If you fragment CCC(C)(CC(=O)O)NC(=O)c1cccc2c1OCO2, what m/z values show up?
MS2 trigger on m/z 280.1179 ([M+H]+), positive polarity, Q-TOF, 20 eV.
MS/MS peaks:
strong (>30%): 149.0242 166.0507
medium (5-30%): 97.0657 220.0973 262.1086
weak (<5%): 280.1185
Ion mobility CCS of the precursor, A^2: 160.5
